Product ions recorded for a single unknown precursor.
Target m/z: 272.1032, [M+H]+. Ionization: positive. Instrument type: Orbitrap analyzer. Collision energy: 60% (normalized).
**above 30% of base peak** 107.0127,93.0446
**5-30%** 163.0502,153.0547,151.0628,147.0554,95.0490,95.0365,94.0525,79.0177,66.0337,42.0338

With [M+H]+ as the ion type, we get M = 272.1032 - 1.0073 = 271.0959.
Neutral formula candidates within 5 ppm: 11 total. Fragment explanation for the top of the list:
C14H13N3O3 +0.9 ppm, 100%
C12H15F2N3S +1.7 ppm, 52%
C11H14FN3O4 -3.4 ppm, 100%
C9H14ClN7O +4.0 ppm, 71%
C8H14N7O2P +4.7 ppm, 97%
Candidate C14H13N3O3 preferred (+0.9 ppm, RDBE 10); candidates such as C11H14FN3O4 achieve the same coverage only with more heteroatom kinds.
Candidate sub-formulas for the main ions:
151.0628 C8H9NO2+, loss of C6H5N2O
107.0127 C6H3O2+, loss of C8H11N3O
95.0365 C5H5NO+, loss of C9H9N2O2
94.0525 C5H6N2+, loss of C9H8NO3
93.0446 C5H5N2+, loss of C9H9NO3
Matched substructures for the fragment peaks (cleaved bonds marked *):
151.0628 *Nc1ccc2c(c1)OCCO2
94.0525 *c1ccnc(C)n1
93.0446 *c1ccnc(C)n1
The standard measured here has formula C14H13N3O3 and structure Cc1nccc(C(=O)Nc2ccc3c(c2)OCCO3)n1.
